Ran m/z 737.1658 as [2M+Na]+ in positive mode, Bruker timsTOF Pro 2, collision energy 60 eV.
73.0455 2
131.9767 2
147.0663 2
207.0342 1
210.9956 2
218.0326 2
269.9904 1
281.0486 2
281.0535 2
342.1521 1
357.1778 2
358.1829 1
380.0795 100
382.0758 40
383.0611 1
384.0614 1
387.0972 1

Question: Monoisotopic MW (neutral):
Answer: 357.0880
Question: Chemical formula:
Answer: C18H16ClN3O3
Question: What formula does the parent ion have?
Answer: C36H32Cl2N6NaO6+
Question: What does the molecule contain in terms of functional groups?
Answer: amide; benzene ring; aryl chloride
Question: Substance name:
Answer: N-[(3-chlorophenyl)methyl]-3-(1,4-dioxo-1,2,3,4-tetrahydrophthalazin-2-yl)propanamide
Question: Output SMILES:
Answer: O=C(CCn1[nH]c(=O)c2ccccc2c1=O)NCc1cccc(Cl)c1
